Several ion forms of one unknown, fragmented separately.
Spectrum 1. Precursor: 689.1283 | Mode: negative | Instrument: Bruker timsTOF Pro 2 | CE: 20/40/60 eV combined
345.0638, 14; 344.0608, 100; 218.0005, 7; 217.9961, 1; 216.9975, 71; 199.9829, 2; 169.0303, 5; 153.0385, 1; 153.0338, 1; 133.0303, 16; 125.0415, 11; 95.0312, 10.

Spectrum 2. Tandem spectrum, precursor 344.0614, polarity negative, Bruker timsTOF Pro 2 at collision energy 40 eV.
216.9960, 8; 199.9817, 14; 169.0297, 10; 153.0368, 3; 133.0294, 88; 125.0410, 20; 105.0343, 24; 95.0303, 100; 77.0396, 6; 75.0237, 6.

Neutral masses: 345.0678 from 689.1283 as [2M-H]-, 345.0687 from 344.0614 as [M-H]-.
Q: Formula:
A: C14H16FNO6S
Q: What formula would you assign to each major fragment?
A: from the [2M-H]- precursor, 344.0608 C14H15FNO6S-, 216.9975 C8H6FO4S-
Q: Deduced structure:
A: CC1(C(=O)O)CCCN1S(=O)(=O)c1cccc(F)c1C(=O)OC
